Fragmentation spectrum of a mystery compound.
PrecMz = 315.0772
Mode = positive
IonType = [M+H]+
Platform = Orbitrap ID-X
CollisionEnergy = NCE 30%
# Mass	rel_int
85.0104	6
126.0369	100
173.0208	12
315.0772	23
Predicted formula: C14H13F3N2OS. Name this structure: N-[2-(2-methyl-1,3-thiazol-4-yl)ethyl]-4-(trifluoromethyl)benzamide. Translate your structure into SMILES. FC(F)(F)c1ccc(C(=O)NCCc2csc(C)n2)cc1.
